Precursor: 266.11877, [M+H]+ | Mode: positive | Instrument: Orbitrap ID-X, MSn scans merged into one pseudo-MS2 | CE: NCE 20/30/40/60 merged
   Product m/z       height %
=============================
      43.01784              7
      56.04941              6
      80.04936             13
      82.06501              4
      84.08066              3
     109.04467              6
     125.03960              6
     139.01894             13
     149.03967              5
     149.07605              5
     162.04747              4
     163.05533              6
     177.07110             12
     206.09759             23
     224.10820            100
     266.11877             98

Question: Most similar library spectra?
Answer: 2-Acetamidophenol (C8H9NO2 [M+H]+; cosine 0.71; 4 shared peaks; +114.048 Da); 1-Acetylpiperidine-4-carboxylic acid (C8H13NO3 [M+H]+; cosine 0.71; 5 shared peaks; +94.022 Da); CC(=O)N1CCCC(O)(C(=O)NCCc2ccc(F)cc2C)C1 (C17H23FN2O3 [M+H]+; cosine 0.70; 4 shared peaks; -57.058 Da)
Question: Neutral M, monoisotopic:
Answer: 265.1114
Question: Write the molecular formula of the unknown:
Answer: C14H16FNO3
Question: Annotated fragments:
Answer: 224.10820 C12H15FNO2+; 206.09759 C12H13FNO+; 177.07110 C11H10FO+; 139.01894 C7H4FO2+; 80.04936 C5H6N+
Question: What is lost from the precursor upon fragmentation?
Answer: C2H2O (ketene) to 224.10820
Question: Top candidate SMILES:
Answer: CC(=O)N1CCC(C(=O)c2cc(F)ccc2O)CC1
